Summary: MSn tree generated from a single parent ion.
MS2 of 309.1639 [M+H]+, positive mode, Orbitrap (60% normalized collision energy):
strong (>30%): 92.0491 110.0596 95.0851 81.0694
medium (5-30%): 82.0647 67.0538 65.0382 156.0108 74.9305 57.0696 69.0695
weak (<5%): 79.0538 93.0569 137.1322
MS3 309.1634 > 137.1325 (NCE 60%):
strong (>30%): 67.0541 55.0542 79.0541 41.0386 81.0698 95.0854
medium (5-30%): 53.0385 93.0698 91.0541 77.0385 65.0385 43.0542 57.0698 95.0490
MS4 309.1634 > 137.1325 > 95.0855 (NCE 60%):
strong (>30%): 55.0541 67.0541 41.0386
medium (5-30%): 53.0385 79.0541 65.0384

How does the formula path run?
C16H25N2O2S+ -(C6H8N2O2S)-> C10H17+ -(C3H6)-> C7H11+
1. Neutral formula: C16H24N2O2S
2. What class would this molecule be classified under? Benzene and substituted derivatives / Benzenesulfonamides
3. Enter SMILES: C1C2CC(C)(C)CC1(C)CN2S(=O)(=O)c1cccc(N)c1
4. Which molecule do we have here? 3-[(1,3,3-trimethyl-6-azabicyclo[3.2.1]oct-6-yl)sulfonyl]phenylamine
